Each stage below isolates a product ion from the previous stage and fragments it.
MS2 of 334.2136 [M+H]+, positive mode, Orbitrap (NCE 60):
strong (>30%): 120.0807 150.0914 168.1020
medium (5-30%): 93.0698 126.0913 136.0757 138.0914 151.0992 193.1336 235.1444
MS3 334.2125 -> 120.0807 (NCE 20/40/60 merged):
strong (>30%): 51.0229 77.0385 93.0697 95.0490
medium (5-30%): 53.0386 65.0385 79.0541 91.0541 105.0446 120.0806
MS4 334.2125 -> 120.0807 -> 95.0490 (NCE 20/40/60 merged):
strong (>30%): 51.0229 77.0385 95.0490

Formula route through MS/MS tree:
C18H28N3O3+ -(C10H18N2O3)-> C8H10N+
{"formula": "C18H27N3O3", "smiles": "COc1c(C)cnc(CN2CCOC(C(=O)N3CCCC3)C2)c1C", "name": "4-[(4-methoxy-3,5-dimethylpyridin-2-yl)methyl]-2-(pyrrolidine-1-carbonyl)morpholine"}
